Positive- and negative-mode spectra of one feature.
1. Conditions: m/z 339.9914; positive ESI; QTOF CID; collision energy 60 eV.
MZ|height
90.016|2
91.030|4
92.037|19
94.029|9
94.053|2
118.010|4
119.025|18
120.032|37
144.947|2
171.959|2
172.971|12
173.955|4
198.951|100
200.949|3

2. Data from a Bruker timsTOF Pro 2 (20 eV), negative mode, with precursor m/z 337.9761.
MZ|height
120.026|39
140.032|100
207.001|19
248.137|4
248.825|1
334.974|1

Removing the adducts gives 338.9841 from 339.9914 as [M+H]+, 338.9834 from 337.9761 as [M-H]-.
1. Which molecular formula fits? C10H9BrF3N3O2
2. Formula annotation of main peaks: from the [M+H]+ precursor, 198.951 C6H4BrN2O+; 172.971 C5H6BrN2+; 118.010 C4H2F2NO+; 92.037 C5H4N2+
3. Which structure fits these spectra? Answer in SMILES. O=C(Nc1ccncc1Br)N1CC(O)(C(F)(F)F)C1
